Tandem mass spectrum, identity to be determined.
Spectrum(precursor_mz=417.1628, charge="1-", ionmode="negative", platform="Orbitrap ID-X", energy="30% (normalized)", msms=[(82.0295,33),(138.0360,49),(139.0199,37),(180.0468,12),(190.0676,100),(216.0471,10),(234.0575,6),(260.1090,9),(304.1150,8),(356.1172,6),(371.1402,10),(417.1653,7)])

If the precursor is [M-H]-, then M = 417.1628 + 1.0073 = 418.1701 Da.
Candidate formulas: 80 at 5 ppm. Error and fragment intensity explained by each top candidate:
C17H25ClF2N6O2 +1.2 ppm, 97%
C16H25F2N6O3P +1.7 ppm, 100%
C25H23FN2O3 +1.9 ppm, 100%
Coverage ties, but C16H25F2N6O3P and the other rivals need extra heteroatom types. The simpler C25H23FN2O3 is right (+1.9 ppm; RDBE 15).
Fragment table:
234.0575 C12H9FNO3-, loss of C13H13N
216.0471 C12H7FNO2-, loss of C13H15NO
190.0676 C11H9FNO-, loss of C14H13NO2
180.0468 C9H7FNO2-, loss of C16H15NO
138.0360 C7H5FNO-, loss of C18H17NO2
82.0295 C4H4NO-, loss of C21H18FNO2
Substructures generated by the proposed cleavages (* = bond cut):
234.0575 *C(=O)C1CC(O)CN1C(=O)c1ccc(F)cc1
216.0471 *C(=O)C1CC(*)CN1C(=O)c1ccc(F)cc1
190.0676 *C1CC(*)N(C(=O)c2ccc(F)cc2)C1
180.0468 *C(O)CN(*)C(=O)c1ccc(F)cc1
Formula C25H23FN2O3 - structure OC1CC(C(=O)NCc2ccc(-c3ccccc3)cc2)N(C(=O)c2ccc(F)cc2)C1.
